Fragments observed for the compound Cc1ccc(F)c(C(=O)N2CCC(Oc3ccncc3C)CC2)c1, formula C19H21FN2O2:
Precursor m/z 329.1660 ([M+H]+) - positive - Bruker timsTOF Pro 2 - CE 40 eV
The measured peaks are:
over 30% at m/z 137.040.
5 to 30% at m/z 109.045,110.060.
up to 5% at m/z 220.113.
Ion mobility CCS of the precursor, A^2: 186.7
